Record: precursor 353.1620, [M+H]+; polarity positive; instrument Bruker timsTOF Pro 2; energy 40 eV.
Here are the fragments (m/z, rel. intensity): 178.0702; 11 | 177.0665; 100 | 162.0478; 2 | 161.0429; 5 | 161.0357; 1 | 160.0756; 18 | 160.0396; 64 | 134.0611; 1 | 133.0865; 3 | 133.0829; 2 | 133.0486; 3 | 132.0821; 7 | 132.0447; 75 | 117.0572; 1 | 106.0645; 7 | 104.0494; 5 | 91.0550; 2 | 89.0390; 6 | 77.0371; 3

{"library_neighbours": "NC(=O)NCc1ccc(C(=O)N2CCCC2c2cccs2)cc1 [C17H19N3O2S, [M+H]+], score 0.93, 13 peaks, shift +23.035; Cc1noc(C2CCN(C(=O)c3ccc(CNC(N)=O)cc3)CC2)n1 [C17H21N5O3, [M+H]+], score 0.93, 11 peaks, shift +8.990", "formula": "C19H20N4O3", "fragments": "177.0665 C9H9N2O2+; 160.0756 C10H10NO+; 160.0396 C9H6NO2+; 132.0821 C9H10N+; 132.0447 C8H6NO+", "diagnostic_ions": "91.0550 = benzyl/tropylium, 77.0371 = phenyl", "smiles": "C(NC(N)=O)c1ccc(C(=O)NC2CCN(c3ccccc3)C2=O)cc1"}
